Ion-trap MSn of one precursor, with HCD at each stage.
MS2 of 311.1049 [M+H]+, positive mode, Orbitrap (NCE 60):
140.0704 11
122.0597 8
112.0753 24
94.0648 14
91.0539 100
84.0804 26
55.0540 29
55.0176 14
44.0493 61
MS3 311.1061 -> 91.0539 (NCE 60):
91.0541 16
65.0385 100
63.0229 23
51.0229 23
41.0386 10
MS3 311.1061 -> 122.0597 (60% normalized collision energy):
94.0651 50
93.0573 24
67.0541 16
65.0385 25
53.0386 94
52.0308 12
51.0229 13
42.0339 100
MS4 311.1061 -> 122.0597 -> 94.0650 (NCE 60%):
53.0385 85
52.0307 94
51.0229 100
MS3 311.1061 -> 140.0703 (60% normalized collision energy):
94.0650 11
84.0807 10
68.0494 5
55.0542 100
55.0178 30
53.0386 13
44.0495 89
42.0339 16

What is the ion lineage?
C14H19N2O4S+ -(C7H12N2O4S)-> C7H7+
C14H19N2O4S+ -(C7H11NO3S)-> C7H8NO+ -(CO)-> C6H8N+
C14H19N2O4S+ -(C7H9NO2S)-> C7H10NO2+
1. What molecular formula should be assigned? C14H18N2O4S
2. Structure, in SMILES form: Cc1ccccc1S(=O)(=O)NC(=O)C1CCN(C)C(=O)C1
